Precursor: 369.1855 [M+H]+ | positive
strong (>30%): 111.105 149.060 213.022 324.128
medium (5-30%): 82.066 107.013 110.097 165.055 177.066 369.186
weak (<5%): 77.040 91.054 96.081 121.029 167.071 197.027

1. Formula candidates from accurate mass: C11H25F5N6S (+0.2 ppm), C19H24N6S (-0.3 ppm), C21H27F3S (-0.9 ppm), C16H22F2N6O2 (+2.7 ppm), C18H28N2O4S (+3.4 ppm); 63 CHNOPSFCl formulas within 10 ppm
2. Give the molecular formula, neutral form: C18H28N2O4S
3. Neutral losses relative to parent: C2H7N (dimethylamine or ethylamine) to 324.128
4. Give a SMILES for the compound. CN(C)CCC1CCN(S(=O)(=O)c2ccc3c(c2)OCCCO3)CC1
5. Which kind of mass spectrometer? Bruker timsTOF Pro 2
6. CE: 40 eV
7. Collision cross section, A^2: 187.3
